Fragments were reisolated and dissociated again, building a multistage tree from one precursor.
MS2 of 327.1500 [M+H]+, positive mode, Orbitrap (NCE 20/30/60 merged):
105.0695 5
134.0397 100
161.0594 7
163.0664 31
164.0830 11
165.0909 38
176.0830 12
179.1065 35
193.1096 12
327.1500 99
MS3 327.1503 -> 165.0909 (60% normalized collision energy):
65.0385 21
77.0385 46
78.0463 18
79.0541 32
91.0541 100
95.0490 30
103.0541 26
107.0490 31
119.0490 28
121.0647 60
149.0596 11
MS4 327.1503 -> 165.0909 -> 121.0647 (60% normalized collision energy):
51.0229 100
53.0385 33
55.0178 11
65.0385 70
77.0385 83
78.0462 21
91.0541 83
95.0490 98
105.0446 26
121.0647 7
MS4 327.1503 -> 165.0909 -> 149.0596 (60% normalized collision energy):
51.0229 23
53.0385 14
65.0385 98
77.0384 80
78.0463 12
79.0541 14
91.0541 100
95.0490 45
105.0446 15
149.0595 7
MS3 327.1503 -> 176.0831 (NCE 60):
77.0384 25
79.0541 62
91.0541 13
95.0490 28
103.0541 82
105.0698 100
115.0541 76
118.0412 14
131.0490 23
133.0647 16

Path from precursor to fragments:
C19H20FN2O2+ -(C9H7FN2)-> C10H13O2+ -(C2H4O)-> C8H9O+
C19H20FN2O2+ -(C9H7FN2)-> C10H13O2+ -(CH4)-> C9H9O2+
C19H20FN2O2+ -(C8H8FN2)-> C11H12O2+
Formula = C19H19FN2O2
Smiles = COc1cc2c(cc1OC)CN(Cc1ccc(C#N)cc1F)CC2
